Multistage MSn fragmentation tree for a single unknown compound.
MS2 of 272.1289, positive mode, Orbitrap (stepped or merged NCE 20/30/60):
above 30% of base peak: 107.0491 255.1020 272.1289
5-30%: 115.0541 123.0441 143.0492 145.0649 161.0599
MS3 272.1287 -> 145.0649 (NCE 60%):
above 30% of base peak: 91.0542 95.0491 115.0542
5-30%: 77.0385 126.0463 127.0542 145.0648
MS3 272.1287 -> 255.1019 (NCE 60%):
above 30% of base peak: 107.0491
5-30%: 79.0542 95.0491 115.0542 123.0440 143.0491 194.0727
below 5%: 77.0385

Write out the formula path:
C16H18NO3+ -(C6H9NO2)-> C10H9O+
C16H18NO3+ -(H3N)-> C16H15O3+
Q: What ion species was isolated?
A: [M+H]+
Q: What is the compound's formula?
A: C16H17NO3
Q: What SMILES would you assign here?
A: Oc1ccc(CC2NCCc3cc(O)c(O)cc32)cc1
Q: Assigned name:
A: Norcoclaurine
Q: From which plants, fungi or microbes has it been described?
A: Gnetum parvifolium, Nelumbo nucifera and others
